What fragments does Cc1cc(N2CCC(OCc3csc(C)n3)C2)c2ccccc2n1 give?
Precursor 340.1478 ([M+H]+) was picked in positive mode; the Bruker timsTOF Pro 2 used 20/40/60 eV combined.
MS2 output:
strong (>30%): 340.149 [C19H22N3OS+]
medium (5-30%): 70.995 112.022 [C5H6NS+] 143.073 [C10H9N+] 170.084 [C11H10N2+] 171.092 [C11H11N2+] 183.092 [C12H11N2+] 211.123 [C14H15N2+] 227.118 [C14H15N2O+] 229.134 [C14H17N2O+]
weak (<5%): 144.080 [C10H10N+] 157.088 168.078 169.078 [C8H13N2S+] 182.088 184.102 185.108 [C12H13N2+] 194.096 [C14H12N+] 196.100 [C13H12N2+] 209.108 [C14H13N2+]
CCS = 180.8
